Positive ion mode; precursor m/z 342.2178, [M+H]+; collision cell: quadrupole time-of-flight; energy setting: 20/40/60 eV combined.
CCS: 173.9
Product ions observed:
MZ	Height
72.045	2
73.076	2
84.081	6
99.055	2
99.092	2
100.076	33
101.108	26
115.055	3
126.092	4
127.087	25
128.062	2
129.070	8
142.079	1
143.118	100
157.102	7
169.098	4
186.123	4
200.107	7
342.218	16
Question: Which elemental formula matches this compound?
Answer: C20H27N3O2
Question: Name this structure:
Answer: 4-acetyl-N-({2',3'-dihydrospiro[cyclopropane-1,1'-inden]-3-yl}methyl)-1,4-diazepane-1-carboxamide
Question: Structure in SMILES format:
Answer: N1(C(C)=O)CCCN(C(=O)NCC2CC23CCc2ccccc23)CC1
